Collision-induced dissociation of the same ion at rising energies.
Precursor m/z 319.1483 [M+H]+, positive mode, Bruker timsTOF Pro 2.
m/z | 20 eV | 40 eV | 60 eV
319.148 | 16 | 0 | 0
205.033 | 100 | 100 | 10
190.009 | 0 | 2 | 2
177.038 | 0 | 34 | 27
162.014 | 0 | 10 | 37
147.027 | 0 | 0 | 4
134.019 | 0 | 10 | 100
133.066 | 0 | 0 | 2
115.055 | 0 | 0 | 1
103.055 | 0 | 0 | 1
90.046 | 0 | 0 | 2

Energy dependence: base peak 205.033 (C11H9O2S+) at low CE -> 134.019 (C8H6S+) at high CE.
Assign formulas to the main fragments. 205.033 C11H9O2S+; 177.038 C10H9OS+; 162.014 C9H6OS+; 134.019 C8H6S+. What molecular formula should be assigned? C17H22N2O2S. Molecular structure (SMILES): COc1ccc2sc(C(=O)N3CCC(CN)CC3)c(C)c2c1. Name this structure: 1-[1-(5-methoxy-3-methyl-1-benzothiophene-2-carbonyl)piperidin-4-yl]methanamine.
